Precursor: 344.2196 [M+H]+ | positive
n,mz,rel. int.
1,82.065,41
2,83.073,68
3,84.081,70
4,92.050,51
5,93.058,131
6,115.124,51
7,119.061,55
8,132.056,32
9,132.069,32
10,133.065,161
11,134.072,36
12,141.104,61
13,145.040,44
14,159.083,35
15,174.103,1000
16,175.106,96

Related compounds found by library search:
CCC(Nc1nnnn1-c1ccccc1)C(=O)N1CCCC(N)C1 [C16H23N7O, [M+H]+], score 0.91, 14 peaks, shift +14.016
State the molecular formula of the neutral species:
C17H25N7O
Any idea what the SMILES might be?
CCC(Nc1nnnn1-c1ccccc1)C(=O)N1CCC(CNC)C1
Name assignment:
1-{3-[(methylamino)methyl]pyrrolidin-1-yl}-2-[(1-phenyl-1H-1,2,3,4-tetrazol-5-yl)amino]butan-1-one
Instrument:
Bruker timsTOF Pro 2
Collision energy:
40 eV
Collision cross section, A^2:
182.0
